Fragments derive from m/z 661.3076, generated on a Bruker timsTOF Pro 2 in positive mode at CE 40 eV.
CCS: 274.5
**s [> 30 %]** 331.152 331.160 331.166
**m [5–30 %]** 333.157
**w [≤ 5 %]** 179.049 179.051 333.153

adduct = [2M+H]+
formula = C17H22N4OS
fragments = 331.160 C17H23N4OS+
groups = amide; thiophene
smiles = Cc1nnc2n1CC(NC(=O)c1cc3c(s1)CCC(C)C3)CC2
